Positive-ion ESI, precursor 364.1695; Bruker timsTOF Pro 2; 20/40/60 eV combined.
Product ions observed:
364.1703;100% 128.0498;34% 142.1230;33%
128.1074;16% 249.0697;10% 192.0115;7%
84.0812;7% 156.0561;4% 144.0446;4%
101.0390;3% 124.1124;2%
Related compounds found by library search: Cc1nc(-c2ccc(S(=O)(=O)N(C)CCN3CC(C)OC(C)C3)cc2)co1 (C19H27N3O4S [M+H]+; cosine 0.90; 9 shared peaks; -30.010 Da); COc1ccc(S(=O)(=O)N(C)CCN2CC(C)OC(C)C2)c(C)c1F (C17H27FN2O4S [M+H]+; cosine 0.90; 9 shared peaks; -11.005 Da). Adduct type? [M+H]+. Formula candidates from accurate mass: C18H25N3O3S (+1.5 ppm), C16H27F2N3S2 (+2.1 ppm), C15H29ClF3NOS (+3.2 ppm), C17H28Cl2FN3 (-6.1 ppm), C15H21N7O4 (-9.0 ppm); 66 CHNOPSFCl formulas within 10 ppm. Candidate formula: C18H25N3O3S. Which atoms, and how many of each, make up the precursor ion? C18H26N3O3S+. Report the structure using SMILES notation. CC1CN(CCN(C)S(=O)(=O)c2cccc3cnccc23)CC(C)O1.
